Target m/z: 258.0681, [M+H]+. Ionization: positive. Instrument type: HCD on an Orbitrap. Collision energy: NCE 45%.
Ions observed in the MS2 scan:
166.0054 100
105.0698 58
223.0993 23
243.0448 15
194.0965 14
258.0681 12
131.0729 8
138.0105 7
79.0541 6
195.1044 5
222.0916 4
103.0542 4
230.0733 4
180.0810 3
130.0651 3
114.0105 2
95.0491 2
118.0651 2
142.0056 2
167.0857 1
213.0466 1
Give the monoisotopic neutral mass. 257.0607. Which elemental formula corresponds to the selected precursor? C15H13ClNO+. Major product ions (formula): 243.0448 C14H10ClNO+; 223.0993 C15H13NO+; 194.0965 C14H12N+; 166.0054 C8H5ClNO+; 131.0729 C9H9N+. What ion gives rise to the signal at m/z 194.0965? C14H12N+. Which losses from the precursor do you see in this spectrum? CH3 (a methyl radical) to 243.0448, Cl (a chlorine radical) to 223.0993. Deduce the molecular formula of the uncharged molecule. C15H12ClNO. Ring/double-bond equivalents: 10. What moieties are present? benzene ring; aryl chloride. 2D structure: Cc1ccc(C2=Nc3ccc(Cl)cc3OC2)cc1.
